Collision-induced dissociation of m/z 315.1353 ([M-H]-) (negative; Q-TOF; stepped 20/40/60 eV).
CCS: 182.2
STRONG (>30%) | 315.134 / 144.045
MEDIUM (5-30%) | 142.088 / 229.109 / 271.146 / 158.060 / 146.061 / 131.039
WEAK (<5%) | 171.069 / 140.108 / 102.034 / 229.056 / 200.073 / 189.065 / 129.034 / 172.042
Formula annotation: C17H20N2O4
Putative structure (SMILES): O=C(O)CC1CCN(C(=O)CN2Cc3ccccc3C2=O)CC1
